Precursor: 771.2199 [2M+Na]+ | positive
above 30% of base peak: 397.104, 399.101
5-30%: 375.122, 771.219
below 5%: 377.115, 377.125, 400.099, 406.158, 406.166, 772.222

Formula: C18H19ClN4O3
Instrument: Bruker timsTOF Pro 2
Collision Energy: 20 eV
Ccs: 270.4
